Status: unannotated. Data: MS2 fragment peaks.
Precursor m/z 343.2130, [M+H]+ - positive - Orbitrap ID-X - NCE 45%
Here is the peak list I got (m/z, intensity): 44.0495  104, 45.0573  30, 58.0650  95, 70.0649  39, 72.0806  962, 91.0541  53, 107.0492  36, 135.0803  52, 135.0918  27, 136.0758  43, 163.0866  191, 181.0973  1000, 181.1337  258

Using [M+H]+, the arithmetic 343.2130 - 1.0073 gives 342.2057 Da for M.
Within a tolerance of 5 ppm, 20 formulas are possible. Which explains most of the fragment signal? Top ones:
C19H26N4O2 +0.4 ppm, 100%
C16H27FN4O3 -2.9 ppm, 100%
C17H31N2O3P -4.4 ppm, 100%
C18H31ClN2O2 -4.9 ppm, 93%
Fragment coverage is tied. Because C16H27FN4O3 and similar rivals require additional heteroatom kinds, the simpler C19H26N4O2 is chosen (+0.4 ppm; RDBE 9).
Proposed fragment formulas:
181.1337 C10H17N2O+, loss of C9H10N2O
163.0866 C9H11N2O+, loss of C10H16N2O
135.0803 C9H11O+, loss of C10H16N4O
91.0541 C7H7+, loss of C12H20N4O2
72.0806 C4H10N+, loss of C15H17N3O2
58.0650 C3H8N+, loss of C16H19N3O2; dimethyliminium
44.0495 C2H6N+, loss of C17H21N3O2
Fragment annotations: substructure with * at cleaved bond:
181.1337 *Nc1ccc(OCCN(C)C)cc1
163.0866 *C(=O)c1n[nH]c2c1CCCCC2
72.0806 *CCN(C)C
58.0650 *CN(C)C
What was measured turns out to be C1CCCCc2c(C(=O)Nc3ccc(OCCN(C)C)cc3)n[nH]c21, i.e. C19H26N4O2.
Similar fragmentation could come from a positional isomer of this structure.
